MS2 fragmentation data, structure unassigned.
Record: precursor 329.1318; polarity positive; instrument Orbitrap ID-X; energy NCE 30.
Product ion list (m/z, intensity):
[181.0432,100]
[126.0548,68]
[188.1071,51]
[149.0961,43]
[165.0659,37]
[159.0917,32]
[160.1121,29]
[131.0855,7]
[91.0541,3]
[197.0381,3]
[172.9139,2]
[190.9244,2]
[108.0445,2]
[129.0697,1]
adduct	[M+H]+
formula	C18H20N2O2S
smiles	COc1cccc(N(C)C(=S)Oc2ccc3c(c2)CCCC3)n1
name	Liranaftate
